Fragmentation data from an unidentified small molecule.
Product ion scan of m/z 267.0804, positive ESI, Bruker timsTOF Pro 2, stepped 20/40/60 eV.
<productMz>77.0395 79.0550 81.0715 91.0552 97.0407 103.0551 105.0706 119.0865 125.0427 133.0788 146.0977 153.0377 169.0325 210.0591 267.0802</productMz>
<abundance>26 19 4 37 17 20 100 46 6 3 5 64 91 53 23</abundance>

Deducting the [M+H]+ adduct from the precursor gives 267.0804 - 1.0073 = 266.0731 Da.
There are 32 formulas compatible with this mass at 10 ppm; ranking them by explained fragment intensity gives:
C12H14N2O3S +2.3 ppm, 99%
C9H15FN2O4S -2.0 ppm, 84%
C10H19O4PS -3.9 ppm, 80%
C12H14N2O3S is favoured by the fragmentation data (+2.3 ppm; RDBE 7).
Interpretation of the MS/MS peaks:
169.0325 C8H9O2S+, loss of C4H6N2O
153.0377 C8H9OS+, loss of C4H6N2O2
105.0706 C8H9+, loss of C4H6N2O3S
91.0552 C7H7+, loss of C5H8N2O3S
77.0395 C6H5+, loss of C6H10N2O3S; phenyl
Fragment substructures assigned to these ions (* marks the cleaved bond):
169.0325 *S(=O)(=O)c1ccc(C)c(C)c1
105.0706 *c1ccc(C)c(C)c1
The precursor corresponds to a C12H14N2O3S species with structure Cc1ccc(S(=O)(=O)Cc2nonc2C)cc1C.
